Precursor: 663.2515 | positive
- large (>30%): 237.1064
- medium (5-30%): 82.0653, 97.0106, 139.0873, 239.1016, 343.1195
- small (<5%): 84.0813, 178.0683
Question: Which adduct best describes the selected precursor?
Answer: [2M+Na]+
Question: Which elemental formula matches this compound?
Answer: C15H20N4O2S
Question: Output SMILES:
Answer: Cc1nc(C2CCCN2CC(=O)N(C)Cc2ccsc2)no1
Question: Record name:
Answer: N-methyl-2-[2-(5-methyl-1,2,4-oxadiazol-3-yl)pyrrolidin-1-yl]-N-[(thiophen-3-yl)methyl]acetamide
Question: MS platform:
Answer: Bruker timsTOF Pro 2
Question: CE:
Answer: 60 eV
Question: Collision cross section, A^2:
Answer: 245.9
